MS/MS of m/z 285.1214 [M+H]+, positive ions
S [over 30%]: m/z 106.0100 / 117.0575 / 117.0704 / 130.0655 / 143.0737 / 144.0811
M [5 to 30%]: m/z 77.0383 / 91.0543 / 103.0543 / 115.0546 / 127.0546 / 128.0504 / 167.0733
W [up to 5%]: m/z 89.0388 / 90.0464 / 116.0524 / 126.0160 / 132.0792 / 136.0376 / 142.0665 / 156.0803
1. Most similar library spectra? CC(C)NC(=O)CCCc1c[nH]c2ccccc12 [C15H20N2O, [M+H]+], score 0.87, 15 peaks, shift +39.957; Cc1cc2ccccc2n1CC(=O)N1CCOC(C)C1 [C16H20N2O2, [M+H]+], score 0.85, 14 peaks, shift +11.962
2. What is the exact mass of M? 284.1136
3. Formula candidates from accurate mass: C14H15F3N2O (+1.7 ppm), C11H16F4N2O2 (-2.3 ppm), C17H14F2N2 (+5.7 ppm); 31 CHNOPSFCl formulas within 10 ppm
4. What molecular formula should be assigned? C14H15F3N2O
5. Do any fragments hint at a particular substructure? 130.0655 = indolylmethyl (quinolinium); 77.0383 = phenyl
6. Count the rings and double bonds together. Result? 7
7. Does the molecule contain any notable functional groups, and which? amide, benzene ring, indole, trifluoromethyl
8. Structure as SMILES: O=C(CCCc1c[nH]c2ccccc12)NCC(F)(F)F
9. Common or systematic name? 4-(1H-indol-3-yl)-N-(2,2,2-trifluoroethyl)butanamide
10. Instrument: Bruker timsTOF Pro 2
11. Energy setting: 60 eV
12. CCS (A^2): 161.3
